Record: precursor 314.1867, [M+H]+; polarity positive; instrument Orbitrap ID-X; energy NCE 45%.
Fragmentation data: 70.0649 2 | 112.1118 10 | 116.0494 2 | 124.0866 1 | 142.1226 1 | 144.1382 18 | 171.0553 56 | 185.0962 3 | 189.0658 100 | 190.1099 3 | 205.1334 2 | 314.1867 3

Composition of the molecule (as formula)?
C18H23N3O2
Which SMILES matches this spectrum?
COCCC1CCN(C(=O)c2cc(-c3ccccc3)n[nH]2)CC1
Chemical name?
4-(2-METHOXYETHYL)-1-(3-PHENYL-1H-PYRAZOLE-5-CARBONYL)PIPERIDINE
